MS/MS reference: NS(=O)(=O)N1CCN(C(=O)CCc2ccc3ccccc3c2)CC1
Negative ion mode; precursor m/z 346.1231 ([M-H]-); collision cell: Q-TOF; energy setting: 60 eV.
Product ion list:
(63.963;6) [O2S-],
(77.966;82) [NO2S-],
(78.974;100) [HNO2S-],
(94.992;23) [H3N2O2S-],
(155.084;4),
(155.087;4) [C12H11-],
(164.049;26) [C4H10N3O2S-],
(164.053;7)
Ion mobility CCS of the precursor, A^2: 191.8
